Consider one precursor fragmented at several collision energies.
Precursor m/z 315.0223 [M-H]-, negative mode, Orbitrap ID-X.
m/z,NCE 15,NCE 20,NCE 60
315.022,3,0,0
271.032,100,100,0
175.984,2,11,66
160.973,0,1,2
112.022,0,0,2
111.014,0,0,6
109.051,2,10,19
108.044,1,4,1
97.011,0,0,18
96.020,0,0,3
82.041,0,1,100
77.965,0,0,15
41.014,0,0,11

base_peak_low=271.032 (C9H11N4O2S2-); base_peak_high=82.041 (C3H4N3-)
Question: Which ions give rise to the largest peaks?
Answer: 271.032 C9H11N4O2S2-, 175.984 C5H6NO2S2-, 109.051 C4H5N4-, 97.011 C5H5S-, 82.041 C3H4N3-, 77.965 NO2S-
Question: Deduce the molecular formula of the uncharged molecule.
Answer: C10H12N4O4S2
Question: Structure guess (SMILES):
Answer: Cc1cc(S(=O)(=O)NCCc2ncn[nH]2)sc1C(=O)O
